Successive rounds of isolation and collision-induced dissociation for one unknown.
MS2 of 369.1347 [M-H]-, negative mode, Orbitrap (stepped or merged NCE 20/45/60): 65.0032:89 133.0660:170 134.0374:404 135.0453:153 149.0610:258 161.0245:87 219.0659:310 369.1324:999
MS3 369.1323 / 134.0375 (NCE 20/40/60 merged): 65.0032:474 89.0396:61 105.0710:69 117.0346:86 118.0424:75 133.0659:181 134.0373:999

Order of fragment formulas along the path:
C21H21O6-, minus C13H15O4 gives C8H6O2-
formula: C21H22O6
np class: Shikimates and Phenylpropanoids; Flavonoids; Flavanones
smiles: COc1cc(C2CC(=O)c3c(cc(O)c(CC=C(C)C)c3O)O2)ccc1O
name: 5,7-dihydroxy-2-(4-hydroxy-3-methoxyphenyl)-6-(3-methylbut-2-enyl)-2,3-dihydrochromen-4-one
